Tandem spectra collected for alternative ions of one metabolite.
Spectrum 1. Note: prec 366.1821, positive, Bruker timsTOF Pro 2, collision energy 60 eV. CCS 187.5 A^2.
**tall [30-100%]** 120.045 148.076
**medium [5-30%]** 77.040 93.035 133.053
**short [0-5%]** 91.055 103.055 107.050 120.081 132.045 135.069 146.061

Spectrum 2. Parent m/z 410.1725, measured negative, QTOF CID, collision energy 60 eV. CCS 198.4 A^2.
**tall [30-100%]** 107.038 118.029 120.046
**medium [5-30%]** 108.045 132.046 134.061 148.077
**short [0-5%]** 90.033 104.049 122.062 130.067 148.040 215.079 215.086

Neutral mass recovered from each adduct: 365.1748 from 366.1821 as [M+H]+; 365.1743 from 410.1725 as [M+HCOO]-.
FORMULA	C21H23N3O3
FRAGMENTS	from the [M+H]+ precursor, 148.076 C9H10NO+; 133.053 C8H7NO+; 120.045 C7H6NO+; 93.035 C6H5O+; 77.040 C6H5+
SMILES	O=C(CN1CCOc2ccccc21)NCc1cccc(C(=O)NC2CC2)c1
